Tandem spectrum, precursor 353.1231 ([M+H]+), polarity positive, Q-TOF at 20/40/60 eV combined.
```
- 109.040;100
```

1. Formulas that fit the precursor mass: C18H24O3S2 (-2.5 ppm), C16H15F3N4O2 (+3.2 ppm), C12H21ClF4N2O3 (-5.3 ppm); 94 CHNOPSFCl formulas within 10 ppm
2. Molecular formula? C16H15F3N4O2
3. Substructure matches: benzene ring, pyrazole, trifluoromethyl
4. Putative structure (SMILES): Cc1cc(-c2nc(-c3ccc(OC(C)C)cc3C(F)(F)F)no2)n[nH]1
5. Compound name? 5-(5-methyl-1H-pyrazol-3-yl)-3-[4-(propan-2-yloxy)-2-(trifluoromethyl)phenyl]-1,2,4-oxadiazole
